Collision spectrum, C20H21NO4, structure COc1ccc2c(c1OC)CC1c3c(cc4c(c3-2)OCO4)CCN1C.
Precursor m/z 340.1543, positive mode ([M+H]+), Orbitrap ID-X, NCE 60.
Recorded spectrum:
# 5-30%
207.080 [C15H11O+]	208.088 [C15H12O+]	220.088 [C16H12O+]	251.106 [C17H15O2+]	263.070 [C17H11O3+]	264.078 [C17H12O3+]	277.086 [C18H13O3+]
# >30%
235.075 [C16H11O2+]	236.083 [C16H12O2+]	248.083 [C17H12O2+]	251.070 [C16H11O3+]	265.086 [C17H13O3+]	278.094 [C18H14O3+]	279.065 [C17H11O4+]	293.081 [C18H13O4+]	294.089 [C18H14O4+]
